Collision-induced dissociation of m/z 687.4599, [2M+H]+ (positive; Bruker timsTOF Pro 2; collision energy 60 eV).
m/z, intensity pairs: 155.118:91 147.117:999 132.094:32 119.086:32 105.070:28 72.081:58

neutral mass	343.2260
formula	C20H29N3O2
fragments	155.118 C8H15N2O+; 147.117 C11H15+; 72.081 C4H10N+
smiles	CC(C)(C)c1ccc(CNC(=O)NCC2CC(=O)N(C3CC3)C2)cc1
